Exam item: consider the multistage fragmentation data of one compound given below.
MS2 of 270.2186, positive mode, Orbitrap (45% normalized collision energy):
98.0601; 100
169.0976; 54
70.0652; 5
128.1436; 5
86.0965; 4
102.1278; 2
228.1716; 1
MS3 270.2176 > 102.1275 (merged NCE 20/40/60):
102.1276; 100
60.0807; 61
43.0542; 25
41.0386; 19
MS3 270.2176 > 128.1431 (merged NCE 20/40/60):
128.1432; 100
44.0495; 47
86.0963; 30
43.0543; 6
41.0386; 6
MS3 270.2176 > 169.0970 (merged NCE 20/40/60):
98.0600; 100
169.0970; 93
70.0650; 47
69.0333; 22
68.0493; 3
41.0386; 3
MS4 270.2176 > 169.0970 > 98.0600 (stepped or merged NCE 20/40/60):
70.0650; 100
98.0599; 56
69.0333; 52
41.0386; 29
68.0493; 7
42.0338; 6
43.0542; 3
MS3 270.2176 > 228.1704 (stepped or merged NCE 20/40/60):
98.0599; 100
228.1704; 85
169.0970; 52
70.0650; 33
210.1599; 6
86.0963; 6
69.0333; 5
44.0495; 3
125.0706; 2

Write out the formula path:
C14H28N3O2+ -(C8H12N2O2)-> C6H16N+
C14H28N3O2+ -(C6H10N2O2)-> C8H18N+
C14H28N3O2+ -(C6H15N)-> C8H13N2O2+ -(C3H5NO)-> C5H8NO+
C14H28N3O2+ -(C3H6)-> C11H22N3O2+
Note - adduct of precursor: [M+H]+
Top-ranked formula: C14H27N3O2
Structural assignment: CC(C)N(CCNC(=O)CN1CCCC1=O)C(C)C
What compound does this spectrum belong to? pramiracetam
